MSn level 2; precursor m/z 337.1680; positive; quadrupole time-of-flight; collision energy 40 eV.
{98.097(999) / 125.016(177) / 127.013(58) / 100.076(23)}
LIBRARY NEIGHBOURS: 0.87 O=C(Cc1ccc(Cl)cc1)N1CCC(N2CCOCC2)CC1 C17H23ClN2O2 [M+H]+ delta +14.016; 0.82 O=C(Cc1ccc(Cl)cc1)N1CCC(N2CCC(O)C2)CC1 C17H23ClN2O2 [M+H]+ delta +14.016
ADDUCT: [M+H]+
FORMULA: C18H25ClN2O2
DIAGNOSTIC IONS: 125.016 = chlorobenzyl; 100.076 = methylene-morpholinium
SMILES: O=C(Cc1ccc(Cl)cc1)N1CCC(CN2CCOCC2)CC1
